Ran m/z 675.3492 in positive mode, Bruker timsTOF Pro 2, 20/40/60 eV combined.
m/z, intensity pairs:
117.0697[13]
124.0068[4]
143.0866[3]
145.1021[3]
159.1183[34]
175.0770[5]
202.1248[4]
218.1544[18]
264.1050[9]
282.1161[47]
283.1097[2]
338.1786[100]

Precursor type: [2M+H]+. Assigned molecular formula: C18H27NO3S. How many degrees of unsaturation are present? 6. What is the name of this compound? N-[(1-methyl-1,2,3,4-tetrahydronaphthalen-1-yl)methyl]-2-(2-methylpropane-2-sulfonyl)acetamide. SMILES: CC1(CNC(=O)CS(=O)(=O)C(C)(C)C)CCCc2ccccc21.
